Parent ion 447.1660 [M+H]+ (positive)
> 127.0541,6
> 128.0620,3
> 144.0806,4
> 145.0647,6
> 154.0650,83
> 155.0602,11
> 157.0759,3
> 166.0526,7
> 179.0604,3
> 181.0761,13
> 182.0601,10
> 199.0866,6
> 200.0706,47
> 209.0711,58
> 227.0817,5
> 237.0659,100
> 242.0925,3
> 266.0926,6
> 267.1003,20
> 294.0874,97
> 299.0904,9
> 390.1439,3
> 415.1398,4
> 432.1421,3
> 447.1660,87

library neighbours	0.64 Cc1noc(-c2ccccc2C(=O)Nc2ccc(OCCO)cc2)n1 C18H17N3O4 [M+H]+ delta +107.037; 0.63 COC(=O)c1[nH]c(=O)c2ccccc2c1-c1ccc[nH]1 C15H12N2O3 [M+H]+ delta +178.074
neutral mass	446.1590
candidate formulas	C24H22N4O5 (-0.7 ppm), C11H24ClF5N8O3 (+1.6 ppm), C18H30Cl2F6O (+2.1 ppm), C15H27F5O9 (+2.7 ppm), C18H33Cl2FN2O3S (+3.2 ppm); 116 CHNOPSFCl formulas within 5 ppm
formula	C24H22N4O5
precursor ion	C24H23N4O5+
fragments	415.1398 C23H19N4O4+; 294.0874 C16H12N3O3+; 266.0926 C15H12N3O2+; 237.0659 C14H9N2O2+
groups	amide, methoxy, benzene ring, pyridine, pyrimidine
smiles	COc1ccc(NC(=O)c2cnc3c(c2)c(=O)n(C)c(=O)n3-c2ccc(C)cc2)c(OC)c1
instrument	Orbitrap ID-X, MSn scans merged into one pseudo-MS2
collision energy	merged NCE 20/40/45/60
